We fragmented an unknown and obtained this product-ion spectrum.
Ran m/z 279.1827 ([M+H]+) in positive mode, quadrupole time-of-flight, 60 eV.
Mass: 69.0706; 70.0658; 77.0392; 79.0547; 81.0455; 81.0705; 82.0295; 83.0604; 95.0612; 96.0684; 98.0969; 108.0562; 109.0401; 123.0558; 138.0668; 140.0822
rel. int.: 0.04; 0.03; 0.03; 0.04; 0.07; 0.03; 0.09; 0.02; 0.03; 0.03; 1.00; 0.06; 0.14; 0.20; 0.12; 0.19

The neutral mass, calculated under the [M+H]+ assumption, is 279.1827 - 1.0073 = 278.1754 Da.
Against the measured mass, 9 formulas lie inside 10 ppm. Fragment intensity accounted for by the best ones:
C11H23FN4O3 0.0 ppm, 73%
C12H27N2O3P -1.8 ppm, 72%
C14H22N4O2 +4.1 ppm, 100%
C9H23ClN8 +7.2 ppm, 76%
The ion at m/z 82.0295 discriminates the candidates: C14H22N4O2 gives C4H4NO+, while C9H23ClN8 offers no subformula.
Given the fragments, C14H22N4O2 is the most plausible formula (+4.1 ppm; RDBE 6).
Given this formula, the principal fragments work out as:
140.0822 C6H10N3O+, loss of C8H13NO
138.0668 C6H8N3O+, loss of C8H15NO
123.0558 C6H7N2O+, loss of C8H16N2O
109.0401 C5H5N2O+, loss of C9H18N2O
108.0562 C5H6N3+, loss of C9H17NO2
98.0969 C6H12N+, loss of C8H11N3O2
82.0295 C4H4NO+, loss of C10H19N3O
81.0455 C4H5N2+, loss of C10H18N2O2
69.0706 C5H9+, loss of C9H14N4O2
Substructure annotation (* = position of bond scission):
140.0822 *Nc1cc(C)nc(OC)n1
138.0668 *Nc1cc(C)nc(OC)n1
123.0558 *c1cc(C)nc(OC)n1
108.0562 *Nc1cc(C)nc(*)n1
These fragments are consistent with 1-(4-{[(2-methoxy-6-methylpyrimidin-4-yl)amino]methyl}piperidin-1-yl)ethan-1-one, C14H22N4O2 (COc1nc(C)cc(NCC2CCN(C(C)=O)CC2)n1).
